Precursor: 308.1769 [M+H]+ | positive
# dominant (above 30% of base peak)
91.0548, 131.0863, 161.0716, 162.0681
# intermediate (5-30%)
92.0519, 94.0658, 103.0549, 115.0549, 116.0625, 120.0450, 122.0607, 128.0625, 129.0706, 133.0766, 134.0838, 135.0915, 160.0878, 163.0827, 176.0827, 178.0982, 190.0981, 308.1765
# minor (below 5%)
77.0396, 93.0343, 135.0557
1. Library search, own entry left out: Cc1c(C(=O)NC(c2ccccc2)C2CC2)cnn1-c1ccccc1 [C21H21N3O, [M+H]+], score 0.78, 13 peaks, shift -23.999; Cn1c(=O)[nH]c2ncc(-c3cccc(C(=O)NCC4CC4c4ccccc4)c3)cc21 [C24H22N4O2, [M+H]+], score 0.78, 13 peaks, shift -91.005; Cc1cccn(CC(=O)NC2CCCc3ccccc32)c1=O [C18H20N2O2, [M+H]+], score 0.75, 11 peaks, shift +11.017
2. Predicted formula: C19H21N3O
3. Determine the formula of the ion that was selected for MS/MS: C19H22N3O+
4. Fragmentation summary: 162.0681 C8H8N3O+, 161.0716 C9H9N2O+, 131.0863 C10H11+, 116.0625 C9H8+, 91.0548 C7H7+
5. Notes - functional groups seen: amide, benzene ring, pyrimidine
6. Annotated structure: Cc1ncc(C(=O)NCC2CC2c2ccccc2)c(C2CC2)n1
7. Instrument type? Bruker timsTOF Pro 2
8. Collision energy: 40 eV
